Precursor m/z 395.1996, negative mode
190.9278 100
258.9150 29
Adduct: [M+Cl]-
Neutral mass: 360.2301
MolecularFormula: C22H32O4
What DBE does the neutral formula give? 7
MS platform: Orbitrap ID-X
Collision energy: NCE 15
